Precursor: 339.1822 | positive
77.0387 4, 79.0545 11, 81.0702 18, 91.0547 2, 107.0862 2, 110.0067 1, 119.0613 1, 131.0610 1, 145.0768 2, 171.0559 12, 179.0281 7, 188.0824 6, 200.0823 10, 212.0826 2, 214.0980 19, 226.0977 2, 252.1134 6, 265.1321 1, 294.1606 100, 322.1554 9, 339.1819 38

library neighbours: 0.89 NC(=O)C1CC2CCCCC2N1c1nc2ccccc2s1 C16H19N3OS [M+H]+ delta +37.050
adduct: [M+H]+
neutral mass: 338.1743
formula: C19H22N4O2
fragments: 322.1554 C19H20N3O2+; 294.1606 C18H20N3O+; 214.0980 C12H12N3O+; 200.0823 C11H10N3O+; 188.0824 C10H10N3O+; 171.0559 C10H7N2O+; 81.0702 C6H9+; 79.0545 C6H7+
neutral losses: H3N (ammonia) to 322.1554, CH3NO (formamide (or NH3 + CO)) to 294.1606
diagnostic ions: 77.0387 = phenyl
smiles: NC(=O)C1CC2CCCCC2N1c1nccc(Oc2ccccc2)n1
instrument: Bruker timsTOF Pro 2
collision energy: stepped 20/40/60 eV
ccs: 177.2
